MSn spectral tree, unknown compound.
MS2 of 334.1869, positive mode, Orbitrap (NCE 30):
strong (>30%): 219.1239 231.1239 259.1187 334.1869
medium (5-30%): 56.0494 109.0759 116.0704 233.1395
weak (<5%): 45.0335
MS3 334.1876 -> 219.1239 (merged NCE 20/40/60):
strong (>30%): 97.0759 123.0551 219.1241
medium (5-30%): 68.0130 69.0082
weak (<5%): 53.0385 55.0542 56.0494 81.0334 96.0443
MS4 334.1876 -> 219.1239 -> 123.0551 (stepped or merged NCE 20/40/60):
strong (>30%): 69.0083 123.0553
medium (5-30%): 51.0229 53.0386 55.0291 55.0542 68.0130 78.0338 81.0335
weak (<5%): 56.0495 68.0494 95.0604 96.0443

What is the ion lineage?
C16H24N5O3+ -(C5H9NO2)-> C11H15N4O+ -(C5H8N2)-> C6H7N2O+
{"adduct": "[M+H]+", "formula": "C16H23N5O3", "smiles": "CCc1cc(=O)n(CC(=O)NCCOC)c(-n2nc(C)cc2C)n1"}
